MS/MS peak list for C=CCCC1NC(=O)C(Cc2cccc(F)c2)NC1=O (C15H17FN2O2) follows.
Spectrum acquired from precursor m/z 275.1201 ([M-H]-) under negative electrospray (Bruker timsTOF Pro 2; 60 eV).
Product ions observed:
Ion m/z, rel_int, ion
111.020, 100, C4H3N2O2-
101.039, 20, C8H5-
109.044, 7, 
134.039, 6, 
CCS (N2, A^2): 163.6
